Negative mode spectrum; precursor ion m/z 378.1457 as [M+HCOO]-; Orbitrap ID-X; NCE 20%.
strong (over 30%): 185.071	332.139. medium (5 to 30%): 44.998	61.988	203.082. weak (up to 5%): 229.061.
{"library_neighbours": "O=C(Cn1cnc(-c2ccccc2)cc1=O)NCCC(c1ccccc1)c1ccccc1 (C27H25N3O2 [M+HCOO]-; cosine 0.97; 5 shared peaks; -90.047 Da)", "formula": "C20H19N3O2", "precursor_ion": "C21H20N3O4-", "rdbe": "13", "smiles": "CC(NC(=O)Cn1cnc(-c2ccccc2)cc1=O)c1ccccc1"}
